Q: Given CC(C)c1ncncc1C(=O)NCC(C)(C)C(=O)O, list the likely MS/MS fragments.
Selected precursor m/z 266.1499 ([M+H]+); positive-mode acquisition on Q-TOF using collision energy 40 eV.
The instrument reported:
149.0716 100, 94.0655 42, 121.0764 31, 122.0605 15, 67.0543 11, 131.0607 11, 107.0607 7.
CCS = 166.1
